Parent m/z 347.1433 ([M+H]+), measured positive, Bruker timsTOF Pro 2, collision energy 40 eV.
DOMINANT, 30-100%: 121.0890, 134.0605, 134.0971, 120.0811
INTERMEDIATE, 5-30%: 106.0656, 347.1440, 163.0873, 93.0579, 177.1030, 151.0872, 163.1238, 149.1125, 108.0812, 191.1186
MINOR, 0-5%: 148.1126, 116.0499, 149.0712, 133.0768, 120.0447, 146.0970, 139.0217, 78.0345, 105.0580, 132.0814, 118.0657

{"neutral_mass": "346.1351", "fragments": "177.1030 C10H13N2O+, 163.0873 C9H11N2O+, 134.0605 C8H8NO+, 106.0656 C7H8N+, 93.0579 C6H7N+", "formula": "C18H22N2O3S", "rdbe": "9", "groups": "amide; benzene ring; pyridine", "name": "3-ethyl-N-[1-(4-methylbenzenesulfonyl)propan-2-yl]pyridine-4-carboxamide", "smiles": "C(C)c1cnccc1C(=O)NC(C)CS(=O)(=O)c1ccc(C)cc1"}
